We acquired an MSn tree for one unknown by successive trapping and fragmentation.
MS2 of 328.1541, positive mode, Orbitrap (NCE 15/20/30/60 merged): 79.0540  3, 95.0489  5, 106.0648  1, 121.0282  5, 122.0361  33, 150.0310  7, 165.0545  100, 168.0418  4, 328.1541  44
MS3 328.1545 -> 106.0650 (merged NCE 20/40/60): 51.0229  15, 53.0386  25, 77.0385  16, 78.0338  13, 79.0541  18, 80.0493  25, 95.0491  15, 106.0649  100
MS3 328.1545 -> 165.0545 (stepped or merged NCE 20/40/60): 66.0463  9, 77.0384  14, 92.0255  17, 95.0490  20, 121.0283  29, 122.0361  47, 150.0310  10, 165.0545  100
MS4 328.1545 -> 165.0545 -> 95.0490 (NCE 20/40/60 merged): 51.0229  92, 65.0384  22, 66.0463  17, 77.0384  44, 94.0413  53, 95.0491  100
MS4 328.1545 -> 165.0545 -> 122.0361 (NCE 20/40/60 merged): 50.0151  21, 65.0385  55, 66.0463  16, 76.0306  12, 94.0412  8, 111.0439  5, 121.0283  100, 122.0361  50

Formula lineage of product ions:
C19H22NO4+ -(C12H14O4)-> C7H8N+
C19H22NO4+ -(C10H13NO)-> C9H9O3+ -(C3H2O2)-> C6H7O+
C19H22NO4+ -(C10H13NO)-> C9H9O3+ -(C2H3O)-> C7H6O2+
1. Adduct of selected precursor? [M+H]+
2. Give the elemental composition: C19H21NO4
3. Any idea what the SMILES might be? C1c2ccccc2COC1CNC(=O)c1cccc(OC)c1OC
4. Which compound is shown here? N-(isochroman-3-ylmethyl)-2,3-dimethoxybenzamide
